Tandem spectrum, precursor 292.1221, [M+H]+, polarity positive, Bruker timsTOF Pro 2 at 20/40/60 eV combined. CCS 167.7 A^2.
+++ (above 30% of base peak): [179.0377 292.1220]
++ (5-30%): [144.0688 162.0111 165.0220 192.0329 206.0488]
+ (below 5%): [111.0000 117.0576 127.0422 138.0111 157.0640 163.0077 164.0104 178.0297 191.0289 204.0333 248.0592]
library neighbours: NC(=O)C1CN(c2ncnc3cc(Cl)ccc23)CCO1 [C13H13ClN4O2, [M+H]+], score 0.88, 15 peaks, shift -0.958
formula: C15H18ClN3O
smiles: CC(C)C1CN(c2ncnc3cc(Cl)ccc23)CCO1
name: 7-chloro-4-[2-(propan-2-yl)morpholin-4-yl]quinazoline
